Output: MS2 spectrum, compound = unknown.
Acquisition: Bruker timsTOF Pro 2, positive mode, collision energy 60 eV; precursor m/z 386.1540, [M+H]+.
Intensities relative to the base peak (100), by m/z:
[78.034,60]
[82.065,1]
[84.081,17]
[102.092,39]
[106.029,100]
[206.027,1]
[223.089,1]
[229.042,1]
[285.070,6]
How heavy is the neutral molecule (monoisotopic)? 385.1460. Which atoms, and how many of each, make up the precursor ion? C20H24N3O3S+. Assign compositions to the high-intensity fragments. 106.029 C6H4NO+; 102.092 C5H12NO+; 78.034 C5H4N+. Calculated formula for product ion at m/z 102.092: C5H12NO+. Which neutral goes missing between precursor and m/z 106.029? C14H20N2O2S. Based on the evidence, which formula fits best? C20H23N3O3S. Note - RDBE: 11. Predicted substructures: amide; alcohol; pyridine; pyrrolidine; thiophene. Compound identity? N-{3-[3-(hydroxymethyl)pyrrolidine-1-carbonyl]-4,5,6,7-tetrahydro-1-benzothiophen-2-yl}pyridine-3-carboxamide. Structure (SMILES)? C1CCc2sc(NC(=O)c3cccnc3)c(C(=O)N3CCC(CO)C3)c2C1.
